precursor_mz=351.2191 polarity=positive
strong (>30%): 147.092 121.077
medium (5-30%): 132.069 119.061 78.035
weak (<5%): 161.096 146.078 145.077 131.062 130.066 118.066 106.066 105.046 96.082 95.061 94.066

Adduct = [M+H]+
Neutral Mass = 350.2107
Formula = C21H26N4O
Fragments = 147.092 C9H11N2+, 121.077 C7H9N2+, 78.035 C5H4N+
Smiles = CC(C(=O)N1CCCc2ccccc21)N1CCN(c2ccccn2)CC1
Instrument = Bruker timsTOF Pro 2
Collision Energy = 60 eV
Ccs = 187.8
